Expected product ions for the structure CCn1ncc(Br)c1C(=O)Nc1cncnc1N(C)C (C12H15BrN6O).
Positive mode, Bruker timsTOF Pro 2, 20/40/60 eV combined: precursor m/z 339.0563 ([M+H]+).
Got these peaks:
# mass/charge	Abund
339.0573	999
165.0774	845
146.9555	159
311.0259	85
172.9348	71
139.0979	54
124.0508	53
174.9869	51
138.0665	47
123.0666	45
109.0638	44
137.0824	36
111.0556	36
200.9657	34
CCS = 170.0
